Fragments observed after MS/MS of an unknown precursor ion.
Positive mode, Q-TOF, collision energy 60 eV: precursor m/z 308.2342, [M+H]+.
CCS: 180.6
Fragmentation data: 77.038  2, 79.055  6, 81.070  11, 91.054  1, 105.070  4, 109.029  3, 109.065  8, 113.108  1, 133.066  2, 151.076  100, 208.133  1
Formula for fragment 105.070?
C8H9+
Which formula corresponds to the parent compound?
C17H29N3O2
What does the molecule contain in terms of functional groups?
amide, tertiary amine, piperazine, furan
What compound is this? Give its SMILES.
Cc1oc(C(C)C)cc1C(=O)NCCCN1CCN(C)CC1
